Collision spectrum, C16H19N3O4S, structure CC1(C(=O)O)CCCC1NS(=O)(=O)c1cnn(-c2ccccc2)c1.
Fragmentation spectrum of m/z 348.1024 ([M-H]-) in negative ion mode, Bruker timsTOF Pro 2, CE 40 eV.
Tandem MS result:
pk 77.9647 24 NO2S-;
pk 92.0495 3;
pk 141.0454 4 C9H5N2-;
pk 143.0617 100 C9H7N2-;
pk 147.0560 5;
pk 195.0230 7;
pk 207.0232 4 C9H7N2O2S-;
pk 222.0347 45 C9H8N3O2S-
